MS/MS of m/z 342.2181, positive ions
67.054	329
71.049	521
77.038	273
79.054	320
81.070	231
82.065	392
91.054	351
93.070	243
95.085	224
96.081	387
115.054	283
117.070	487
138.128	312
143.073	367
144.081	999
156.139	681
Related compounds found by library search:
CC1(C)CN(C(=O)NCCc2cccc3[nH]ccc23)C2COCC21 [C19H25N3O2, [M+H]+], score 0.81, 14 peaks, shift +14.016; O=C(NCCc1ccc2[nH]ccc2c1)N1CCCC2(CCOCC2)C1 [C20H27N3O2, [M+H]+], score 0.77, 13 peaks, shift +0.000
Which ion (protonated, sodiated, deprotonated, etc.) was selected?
[M+H]+
Which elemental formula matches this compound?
C20H27N3O2
Major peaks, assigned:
156.139 C9H18NO+, 144.081 C10H10N+, 96.081 C6H10N+, 82.065 C5H8N+, 71.049 C4H7O+
Hallmark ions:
91.054 = benzyl/tropylium; 77.038 = phenyl
Which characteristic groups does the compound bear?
urea, benzene ring, indole, piperidine
Best-matching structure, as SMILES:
O=C(NCCc1cccc2[nH]ccc12)N1CCC(C2CCCO2)CC1
Which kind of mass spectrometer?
Bruker timsTOF Pro 2
Collision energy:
60 eV
Collision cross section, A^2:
181.0
